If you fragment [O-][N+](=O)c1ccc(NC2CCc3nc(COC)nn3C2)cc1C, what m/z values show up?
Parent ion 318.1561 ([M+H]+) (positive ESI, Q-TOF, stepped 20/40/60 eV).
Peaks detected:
picco 286.130: 100;
picco 240.136: 61;
picco 318.156: 50;
picco 144.080: 23;
picco 239.129: 22;
picco 256.132: 20;
picco 136.088: 20;
picco 122.072: 14;
picco 228.137: 13;
picco 268.119: 12;
picco 130.066: 12;
picco 123.079: 10;
picco 269.126: 10;
picco 95.061: 10;
picco 119.074: 10;
picco 143.071: 9;
picco 134.072: 9;
picco 225.113: 9;
picco 110.072: 9
CCS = 183.4
